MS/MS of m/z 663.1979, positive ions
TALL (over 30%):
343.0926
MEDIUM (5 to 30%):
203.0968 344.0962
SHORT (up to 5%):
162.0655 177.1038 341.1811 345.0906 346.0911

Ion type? [2M+Na]+
Exact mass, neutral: 320.1040
Chemical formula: C15H17ClN4O2
State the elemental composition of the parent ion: C30H34Cl2N8NaO4+
Please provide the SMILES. CCn1cc(C(=O)N2CCC(O)C2c2ccc(Cl)cc2)nn1
Instrument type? Bruker timsTOF Pro 2
Which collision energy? 60 eV
Collision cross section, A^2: 254.1
